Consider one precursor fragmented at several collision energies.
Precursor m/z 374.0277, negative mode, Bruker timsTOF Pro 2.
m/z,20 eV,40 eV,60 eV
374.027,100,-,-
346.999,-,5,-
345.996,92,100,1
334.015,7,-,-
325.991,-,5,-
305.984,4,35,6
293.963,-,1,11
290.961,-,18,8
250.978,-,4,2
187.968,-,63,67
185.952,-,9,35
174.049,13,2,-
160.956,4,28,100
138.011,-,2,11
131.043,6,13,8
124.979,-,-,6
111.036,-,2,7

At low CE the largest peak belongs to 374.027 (C15H12Cl2F2N3O2-); by high CE, 160.956 (C6H3Cl2O-) is largest.
Q: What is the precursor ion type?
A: [M-H]-
Q: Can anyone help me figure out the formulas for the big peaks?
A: 345.996 C13H8Cl2F2N3O2-, 305.984 C13H6Cl2N3O2-, 187.968 C7H4Cl2NO-, 185.952 C7H2Cl2NO-, 160.956 C6H3Cl2O-, 138.011 C5HFN3O-, 131.043 C5H5F2N2-
Q: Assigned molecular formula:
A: C15H13Cl2F2N3O2
Q: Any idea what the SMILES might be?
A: Cn1ncc(C(=O)NC2CCOc3c2ccc(Cl)c3Cl)c1C(F)F
